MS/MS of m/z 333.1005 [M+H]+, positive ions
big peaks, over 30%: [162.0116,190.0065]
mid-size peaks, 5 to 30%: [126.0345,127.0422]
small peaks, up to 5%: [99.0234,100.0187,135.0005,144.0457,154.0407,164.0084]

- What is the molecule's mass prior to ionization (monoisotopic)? 332.0928
- Formulas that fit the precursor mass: C11H20F3N2O2PS (-0.9 ppm), C8H19ClFN6O3P (+1.0 ppm), C17H17ClN2O3 (+1.4 ppm), C13H18FN2O5P (-1.5 ppm); 81 CHNOPSFCl formulas within 10 ppm
- So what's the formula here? C17H17ClN2O3
- Which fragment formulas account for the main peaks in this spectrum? 190.0065 C10H5ClNO+, 162.0116 C9H5ClN+, 127.0422 C9H5N+, 126.0345 C9H4N+
- Identify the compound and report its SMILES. CC1CC(C(=O)O)CN(C(=O)c2ccc(Cl)c3cccnc23)C1
- MS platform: Bruker timsTOF Pro 2
- Collision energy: 60 eV
- Collision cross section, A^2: 171.2
